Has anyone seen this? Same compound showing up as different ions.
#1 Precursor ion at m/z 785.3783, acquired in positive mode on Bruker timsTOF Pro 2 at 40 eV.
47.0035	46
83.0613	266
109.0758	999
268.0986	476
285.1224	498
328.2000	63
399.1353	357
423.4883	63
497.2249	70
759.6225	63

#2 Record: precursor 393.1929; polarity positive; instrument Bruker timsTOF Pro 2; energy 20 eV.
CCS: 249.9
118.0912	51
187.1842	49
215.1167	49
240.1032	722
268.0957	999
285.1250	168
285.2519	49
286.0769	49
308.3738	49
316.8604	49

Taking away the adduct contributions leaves 392.1855 from 785.3783 as [2M+H]+, 392.1856 from 393.1929 as [M+H]+.
Q: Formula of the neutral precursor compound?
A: C22H24N4O3
Q: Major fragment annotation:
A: from the [M+H]+ precursor, 285.1250 C16H17N2O3+; 240.1032 C15H14NO2+
Q: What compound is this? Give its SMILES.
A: c1ccc2c(O)c(C(=O)N3CCCC3C(=O)NC(C)c3cnn(C)c3)ccc2c1
